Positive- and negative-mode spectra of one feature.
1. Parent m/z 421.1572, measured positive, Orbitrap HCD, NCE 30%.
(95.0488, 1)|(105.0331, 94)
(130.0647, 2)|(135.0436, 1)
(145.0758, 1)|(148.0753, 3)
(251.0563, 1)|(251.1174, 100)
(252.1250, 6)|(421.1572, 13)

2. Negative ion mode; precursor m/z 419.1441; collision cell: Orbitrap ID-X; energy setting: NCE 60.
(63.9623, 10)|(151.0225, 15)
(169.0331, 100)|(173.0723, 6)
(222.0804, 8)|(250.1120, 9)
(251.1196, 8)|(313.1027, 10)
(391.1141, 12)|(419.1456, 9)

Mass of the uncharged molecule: 420.1499 from 421.1572 as [M+H]+; 420.1514 from 419.1441 as [M-H]-.
formula: C24H24N2O3S
fragments: from the [M+H]+ precursor, 252.1250 C16H16N2O+, 251.1174 C16H15N2O+, 105.0331 C7H5O+
smiles: Cc1ccc(C)c(S(=O)(=O)Nc2ccc3c(c2)CCCN3C(=O)c2ccccc2)c1
